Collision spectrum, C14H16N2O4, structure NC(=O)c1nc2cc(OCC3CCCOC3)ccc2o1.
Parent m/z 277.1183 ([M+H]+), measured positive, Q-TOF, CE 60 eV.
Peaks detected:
s, 30-100%: 79.055 [C6H7+]	81.034 [C5H5O+]	81.071 [C6H9+]	106.029 [C6H4NO+]	109.029	134.024 [C7H4NO2+]	136.040 [C7H6NO2+] | m, 5-30%: 108.045 [C6H6NO+]
CCS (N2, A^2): 169.1
